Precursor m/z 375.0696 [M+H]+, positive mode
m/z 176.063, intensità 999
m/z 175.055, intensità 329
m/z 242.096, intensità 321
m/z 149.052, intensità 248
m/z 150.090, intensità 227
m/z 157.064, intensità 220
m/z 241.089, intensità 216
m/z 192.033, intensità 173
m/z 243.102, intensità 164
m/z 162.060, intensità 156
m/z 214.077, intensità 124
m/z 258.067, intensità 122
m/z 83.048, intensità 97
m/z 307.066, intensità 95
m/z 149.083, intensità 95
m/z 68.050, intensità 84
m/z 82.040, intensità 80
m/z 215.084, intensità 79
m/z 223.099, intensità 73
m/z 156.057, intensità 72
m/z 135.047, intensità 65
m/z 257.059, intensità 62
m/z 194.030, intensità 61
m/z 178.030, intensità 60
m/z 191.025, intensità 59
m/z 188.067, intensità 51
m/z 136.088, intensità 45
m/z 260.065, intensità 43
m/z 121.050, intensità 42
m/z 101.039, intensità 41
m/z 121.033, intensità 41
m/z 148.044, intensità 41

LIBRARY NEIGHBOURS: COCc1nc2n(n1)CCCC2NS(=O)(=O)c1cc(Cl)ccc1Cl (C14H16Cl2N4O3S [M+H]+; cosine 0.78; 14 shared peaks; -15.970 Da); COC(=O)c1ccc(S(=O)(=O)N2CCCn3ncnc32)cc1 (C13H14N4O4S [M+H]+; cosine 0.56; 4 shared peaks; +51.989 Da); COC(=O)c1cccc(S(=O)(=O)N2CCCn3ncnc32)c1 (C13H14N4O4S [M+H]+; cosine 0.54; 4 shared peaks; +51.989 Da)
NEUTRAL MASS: 374.0616
FORMULA: C14H16ClFN4O3S
GROUPS: methoxy; sulfonamide; benzene ring; aryl fluoride; aryl chloride
SMILES: COCc1nc2n(n1)CCCC2NS(=O)(=O)c1c(F)cccc1Cl
NAME: 2-chloro-6-fluoro-N-[2-(methoxymethyl)-5H,6H,7H,8H-[1,2,4]triazolo[1,5-a]pyridin-8-yl]benzene-1-sulfonamide
INSTRUMENT: Bruker timsTOF Pro 2
COLLISION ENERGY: 60 eV
CCS: 177.6
